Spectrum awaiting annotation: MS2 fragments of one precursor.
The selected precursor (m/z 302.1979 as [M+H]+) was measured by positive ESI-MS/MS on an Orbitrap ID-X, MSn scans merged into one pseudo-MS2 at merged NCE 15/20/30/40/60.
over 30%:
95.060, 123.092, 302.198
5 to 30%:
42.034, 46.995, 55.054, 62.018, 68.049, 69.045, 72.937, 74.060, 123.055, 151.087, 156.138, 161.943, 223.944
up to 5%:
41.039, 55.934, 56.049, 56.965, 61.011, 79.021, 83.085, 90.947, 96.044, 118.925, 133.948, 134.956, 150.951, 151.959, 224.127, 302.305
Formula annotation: C16H23N5O. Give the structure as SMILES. CCOc1ncnc2c1CN(CCc1cnn(CC)c1)CC2.
